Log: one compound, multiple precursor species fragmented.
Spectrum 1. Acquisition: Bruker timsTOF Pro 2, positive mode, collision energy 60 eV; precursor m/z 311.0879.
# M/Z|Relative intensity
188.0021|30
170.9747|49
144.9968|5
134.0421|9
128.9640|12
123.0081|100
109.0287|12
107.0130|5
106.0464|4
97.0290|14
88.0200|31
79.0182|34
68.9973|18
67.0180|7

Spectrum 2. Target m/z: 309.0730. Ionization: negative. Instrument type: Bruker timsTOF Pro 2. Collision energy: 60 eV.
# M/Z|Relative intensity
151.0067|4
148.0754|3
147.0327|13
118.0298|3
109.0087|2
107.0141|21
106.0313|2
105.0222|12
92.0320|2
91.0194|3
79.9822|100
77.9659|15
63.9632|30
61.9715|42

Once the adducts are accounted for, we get 310.0806 from 311.0879 as [M+H]+, 310.0803 from 309.0730 as [M-H]-.
{"formula": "C11H16F2N2O4S", "fragments": "from the [M-H]- precursor, 107.0141 C6H3O2-; 79.9822 H2NO2S-; 77.9659 NO2S-; 63.9632 O2S-; 61.9715 NOS-", "smiles": "CCCN(CC(F)F)C(=O)c1cc(S(N)(=O)=O)c(C)o1"}
